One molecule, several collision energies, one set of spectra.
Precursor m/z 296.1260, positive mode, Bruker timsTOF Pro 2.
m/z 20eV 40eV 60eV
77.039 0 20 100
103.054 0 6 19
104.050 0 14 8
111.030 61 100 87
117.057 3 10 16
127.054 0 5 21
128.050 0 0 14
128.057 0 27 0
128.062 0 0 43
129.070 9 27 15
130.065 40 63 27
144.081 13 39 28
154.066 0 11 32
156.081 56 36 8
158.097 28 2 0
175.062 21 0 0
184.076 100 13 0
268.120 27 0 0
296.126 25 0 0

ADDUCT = [M+H]+
FRAGMENTS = 111.030 C3H3N4O+, 77.039 C6H5+
FORMULA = C14H13N7O
SMILES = O=C(Nc1nnc[nH]1)c1nnn(-c2ccccc2)c1C1CC1
NAME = 5-cyclopropyl-1-phenyl-N-(4H-1,2,4-triazol-3-yl)-1H-1,2,3-triazole-4-carboxamide
